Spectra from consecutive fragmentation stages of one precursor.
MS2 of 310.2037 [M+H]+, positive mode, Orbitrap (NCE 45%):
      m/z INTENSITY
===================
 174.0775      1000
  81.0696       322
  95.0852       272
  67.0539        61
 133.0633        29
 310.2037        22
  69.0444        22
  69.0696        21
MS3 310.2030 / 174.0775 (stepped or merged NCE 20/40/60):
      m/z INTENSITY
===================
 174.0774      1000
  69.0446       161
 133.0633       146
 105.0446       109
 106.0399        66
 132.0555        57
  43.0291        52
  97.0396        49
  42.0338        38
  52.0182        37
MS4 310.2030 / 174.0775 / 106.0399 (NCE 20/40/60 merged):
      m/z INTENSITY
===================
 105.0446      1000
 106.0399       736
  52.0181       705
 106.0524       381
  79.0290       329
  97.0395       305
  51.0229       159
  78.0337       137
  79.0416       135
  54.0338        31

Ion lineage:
C18H24N5+, minus C10H16 gives C8H8N5+, minus C3H4N2 gives C5H4N3+
1. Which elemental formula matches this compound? C18H23N5
2. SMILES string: c1cnc(-c2ccnc(NC3CCC4CCCCC4C3)n2)cn1
